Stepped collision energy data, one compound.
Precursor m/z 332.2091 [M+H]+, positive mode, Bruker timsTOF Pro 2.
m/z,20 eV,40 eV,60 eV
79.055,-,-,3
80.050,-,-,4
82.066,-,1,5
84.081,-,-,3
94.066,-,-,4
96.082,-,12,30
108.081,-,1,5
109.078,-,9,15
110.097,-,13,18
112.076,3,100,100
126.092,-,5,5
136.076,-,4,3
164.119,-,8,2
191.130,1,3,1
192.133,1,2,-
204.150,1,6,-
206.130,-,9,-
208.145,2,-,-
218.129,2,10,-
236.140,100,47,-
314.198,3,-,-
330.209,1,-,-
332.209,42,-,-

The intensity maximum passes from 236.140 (C12H18N3O2+) at low energy to 112.076 (C6H10NO+) at high energy.
State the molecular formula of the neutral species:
C17H25N5O2
Identify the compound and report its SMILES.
Cn1nccc1CCN1CCCC(O)(Cc2nc(C3CC3)no2)C1
